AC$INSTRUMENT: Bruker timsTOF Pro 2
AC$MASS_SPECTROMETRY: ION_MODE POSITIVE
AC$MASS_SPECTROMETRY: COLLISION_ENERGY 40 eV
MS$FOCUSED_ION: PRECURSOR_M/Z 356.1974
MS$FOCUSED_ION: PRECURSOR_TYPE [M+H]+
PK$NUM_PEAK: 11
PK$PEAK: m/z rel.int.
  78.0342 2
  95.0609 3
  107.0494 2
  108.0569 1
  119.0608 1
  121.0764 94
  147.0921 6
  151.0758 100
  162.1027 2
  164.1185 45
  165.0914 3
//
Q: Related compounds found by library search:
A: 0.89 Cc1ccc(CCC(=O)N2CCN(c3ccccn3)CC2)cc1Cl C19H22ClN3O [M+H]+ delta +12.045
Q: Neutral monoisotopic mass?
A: 355.1896
Q: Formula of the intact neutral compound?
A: C20H25N3O3
Q: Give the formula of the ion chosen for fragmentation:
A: C20H26N3O3+
Q: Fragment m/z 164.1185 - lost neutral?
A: C11H12O3
Q: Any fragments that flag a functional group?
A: 107.0494 = hydroxybenzyl
Q: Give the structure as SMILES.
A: COc1ccc(CCC(=O)N2CCN(c3ccccn3)CC2)cc1OC
